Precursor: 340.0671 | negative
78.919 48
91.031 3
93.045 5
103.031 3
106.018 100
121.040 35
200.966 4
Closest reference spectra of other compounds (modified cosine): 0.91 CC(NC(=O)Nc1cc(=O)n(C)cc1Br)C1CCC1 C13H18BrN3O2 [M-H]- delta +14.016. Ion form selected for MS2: [M-H]-. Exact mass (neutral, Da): 341.0739. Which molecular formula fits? C14H20BrN3O2. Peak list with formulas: 121.040 C6H5N2O-; 103.031 C6H3N2-; 93.045 C5H5N2-; 78.919 Br-. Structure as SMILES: CC(C)C1(CNC(=O)Nc2cc(=O)n(C)cc2Br)CC1. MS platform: Bruker timsTOF Pro 2. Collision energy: 60 eV. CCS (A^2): 178.2.
